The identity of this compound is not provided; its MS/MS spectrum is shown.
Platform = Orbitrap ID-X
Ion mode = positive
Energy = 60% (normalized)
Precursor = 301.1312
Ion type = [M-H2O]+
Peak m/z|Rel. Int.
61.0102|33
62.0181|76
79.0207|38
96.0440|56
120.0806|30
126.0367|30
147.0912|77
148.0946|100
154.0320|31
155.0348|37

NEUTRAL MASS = 319.1433
PRECURSOR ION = C18H15N5+
FORMULA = C18H17N5O
RDBE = 13
GROUPS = methoxy, benzene ring, imidazole, pyrazole, pyrimidine
SMILES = c1(C)cc(-n2ccnc2)n2nc(C)c(-c3ccccc3OC)c2n1
